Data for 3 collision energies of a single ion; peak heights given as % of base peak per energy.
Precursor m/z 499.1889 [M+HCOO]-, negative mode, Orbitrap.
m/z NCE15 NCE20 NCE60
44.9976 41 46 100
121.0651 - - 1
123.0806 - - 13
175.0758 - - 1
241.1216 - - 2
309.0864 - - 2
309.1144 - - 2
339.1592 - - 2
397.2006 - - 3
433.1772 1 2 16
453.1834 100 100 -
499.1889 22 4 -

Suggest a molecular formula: C24H32ClFO5
Assigned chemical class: Pregnane steroids
Structure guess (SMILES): CC1(C)OC2CC3C4CCC5=CC(=O)CCC5(C)C4(F)C(O)CC3(C)C2(C(=O)CCl)O1
Identify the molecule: halcinonide
